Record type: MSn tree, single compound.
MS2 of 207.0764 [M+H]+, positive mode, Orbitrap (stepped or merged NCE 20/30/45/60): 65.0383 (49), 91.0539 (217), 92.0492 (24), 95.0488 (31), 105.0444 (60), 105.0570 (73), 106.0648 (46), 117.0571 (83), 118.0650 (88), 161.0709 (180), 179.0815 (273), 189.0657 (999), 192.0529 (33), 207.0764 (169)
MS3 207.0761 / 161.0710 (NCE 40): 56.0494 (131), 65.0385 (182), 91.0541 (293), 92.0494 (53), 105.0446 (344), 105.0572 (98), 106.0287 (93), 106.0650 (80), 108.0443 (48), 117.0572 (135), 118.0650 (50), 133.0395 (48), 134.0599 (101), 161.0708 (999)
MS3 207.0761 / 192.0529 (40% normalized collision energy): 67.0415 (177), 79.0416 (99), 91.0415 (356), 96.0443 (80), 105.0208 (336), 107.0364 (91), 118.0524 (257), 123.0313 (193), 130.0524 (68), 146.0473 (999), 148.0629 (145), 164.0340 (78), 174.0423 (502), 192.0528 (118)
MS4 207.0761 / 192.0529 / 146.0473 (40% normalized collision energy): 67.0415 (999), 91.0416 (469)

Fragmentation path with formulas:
C10H11N2O3+, minus CH2O2 gives C9H9N2O+
C10H11N2O3+, minus CH3 gives C9H8N2O3+, minus CH2O2 gives C8H6N2O+
formula: C10H10N2O3
name: 3-(2-oxoimidazolidin-1-yl)benzoic acid
smiles: O=C(O)c1cccc(N2CCNC2=O)c1
